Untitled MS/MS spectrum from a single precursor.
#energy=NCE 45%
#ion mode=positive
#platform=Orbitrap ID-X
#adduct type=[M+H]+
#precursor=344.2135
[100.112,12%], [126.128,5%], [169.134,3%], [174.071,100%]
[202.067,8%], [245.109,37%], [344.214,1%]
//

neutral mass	343.2060
precursor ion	C20H27FN3O+
fragments	245.109 C14H14FN2O+; 202.067 C12H9FNO+; 174.071 C11H9FN+; 126.128 C8H16N+; 100.112 C6H14N+
formula	C20H26FN3O
rdbe	9
groups	amide; tertiary amine; benzene ring; piperidine; aryl fluoride
smiles	CC1CCCCN1CCNC(=O)Cc1cccn1-c1ccc(F)cc1
name	2-[1-(4-FLUOROPHENYL)-1H-PYRROL-2-YL]-N-[2-(2-METHYLPIPERIDIN-1-YL)ETHYL]ACETAMIDE
